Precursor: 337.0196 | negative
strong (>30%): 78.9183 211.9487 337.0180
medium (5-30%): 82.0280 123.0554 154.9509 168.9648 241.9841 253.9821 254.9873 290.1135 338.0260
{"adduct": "[M-H]-", "formula": "C14H15BrN2O3", "fragments": "253.9821 C10H9BrNO2-, 241.9841 C9H9BrNO2-, 211.9487 C8H5BrO2-, 168.9648 C7H6Br-, 154.9509 C6H4Br-, 123.0554 C6H7N2O-, 82.0280 C4H4NO-, 78.9183 Br-", "diagnostic_ions": "78.9183 = bromide", "smiles": "Cc1cc(CN(C)Cc2ccc(C(=O)O)cc2Br)no1", "instrument": "Bruker timsTOF Pro 2", "collision_energy": "20 eV", "ccs": "185.3"}
